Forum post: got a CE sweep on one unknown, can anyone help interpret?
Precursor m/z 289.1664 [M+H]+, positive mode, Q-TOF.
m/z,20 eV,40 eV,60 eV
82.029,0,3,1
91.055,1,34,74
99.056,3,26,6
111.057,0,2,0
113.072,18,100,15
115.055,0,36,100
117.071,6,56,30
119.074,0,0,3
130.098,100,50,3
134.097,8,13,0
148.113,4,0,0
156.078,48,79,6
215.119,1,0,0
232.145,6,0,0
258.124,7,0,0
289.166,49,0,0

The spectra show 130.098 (C5H12N3O+) as the strongest signal at low energy, with 115.055 (C9H7+) taking its place at high energy.
Major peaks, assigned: 156.078 C6H10N3O2+, 134.097 C9H12N+, 130.098 C5H12N3O+, 117.071 C9H9+, 115.055 C9H7+, 113.072 C5H9N2O+, 99.056 C4H7N2O+, 91.055 C7H7+
Which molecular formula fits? C15H20N4O2
Structure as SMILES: CNC(=O)NC1CN(C(=O)NC2CC2c2ccccc2)C1
